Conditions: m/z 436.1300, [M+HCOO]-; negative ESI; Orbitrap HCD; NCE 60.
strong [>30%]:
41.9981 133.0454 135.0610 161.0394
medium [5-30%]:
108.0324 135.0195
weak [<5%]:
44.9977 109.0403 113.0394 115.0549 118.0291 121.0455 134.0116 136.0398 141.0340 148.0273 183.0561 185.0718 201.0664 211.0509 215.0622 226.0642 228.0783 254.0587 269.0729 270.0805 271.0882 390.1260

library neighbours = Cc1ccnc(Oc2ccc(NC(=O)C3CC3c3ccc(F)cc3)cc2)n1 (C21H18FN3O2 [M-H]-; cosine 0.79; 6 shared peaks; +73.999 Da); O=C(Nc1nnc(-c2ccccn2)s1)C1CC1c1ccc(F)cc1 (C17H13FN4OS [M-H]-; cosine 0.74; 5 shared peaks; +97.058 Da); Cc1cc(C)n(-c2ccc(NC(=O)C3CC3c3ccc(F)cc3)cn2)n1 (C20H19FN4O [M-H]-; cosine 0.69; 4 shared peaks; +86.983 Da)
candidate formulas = C15H15F2N9O2 (+0.3 ppm), C12H25NO13 (-2.0 ppm), C10H18F5N9S (-2.1 ppm), C12H28Cl2N5O3P (+2.9 ppm), C22H18FN3O3 (-3.6 ppm); 66 CHNOPSFCl formulas within 5 ppm
formula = C22H18FN3O3
fragments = 135.0610 C9H8F-; 135.0195 C6H3N2O2-; 133.0454 C9H6F-; 108.0324 C5H4N2O-; 41.9981 CNO-
smiles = NC(=O)c1cccc(Oc2ccc(NC(=O)C3CC3c3ccc(F)cc3)cn2)c1
